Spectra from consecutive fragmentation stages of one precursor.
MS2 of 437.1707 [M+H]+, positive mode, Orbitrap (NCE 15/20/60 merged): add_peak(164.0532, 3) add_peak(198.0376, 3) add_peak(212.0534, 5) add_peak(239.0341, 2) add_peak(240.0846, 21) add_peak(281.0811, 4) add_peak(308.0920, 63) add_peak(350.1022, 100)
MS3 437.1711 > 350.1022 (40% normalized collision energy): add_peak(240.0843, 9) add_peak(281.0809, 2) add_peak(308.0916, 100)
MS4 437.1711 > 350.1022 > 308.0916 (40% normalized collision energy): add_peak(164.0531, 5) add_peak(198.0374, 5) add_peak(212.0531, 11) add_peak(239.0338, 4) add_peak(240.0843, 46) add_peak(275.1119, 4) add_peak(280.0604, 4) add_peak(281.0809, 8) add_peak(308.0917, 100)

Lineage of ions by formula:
C22H27F2N2O3S+ -(C4H9NO)-> C18H18F2NO2S+ -(C2H2O)-> C16H16F2NOS+
Formula: C22H26F2N2O3S
Name: N-{3-[[4-(difluoromethoxy)phenyl](4-morpholinyl)methyl]-4,5,6,7-tetrahydro-1-benzothien-2-yl}acetamide
Smiles: CC(=O)Nc1sc2c(c1C(c1ccc(OC(F)F)cc1)N1CCOCC1)CCCC2
